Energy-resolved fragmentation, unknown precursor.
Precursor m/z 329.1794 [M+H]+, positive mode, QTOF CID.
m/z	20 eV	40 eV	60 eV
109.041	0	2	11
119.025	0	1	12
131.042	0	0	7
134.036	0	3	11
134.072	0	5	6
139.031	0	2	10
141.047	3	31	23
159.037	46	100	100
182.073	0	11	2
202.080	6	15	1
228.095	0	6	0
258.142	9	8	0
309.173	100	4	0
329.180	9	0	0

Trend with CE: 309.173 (C15H22FN4O2+) dominant early, 159.037 (C6H5F2N2O+) dominant late.
{"fragments": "309.173 C15H22FN4O2+, 202.080 C8H10F2N3O+, 159.037 C6H5F2N2O+", "formula": "C15H22F2N4O2", "smiles": "CC(C)CN1CCN(C(=O)c2cnn(C)c2C(F)F)C(C)C1=O"}
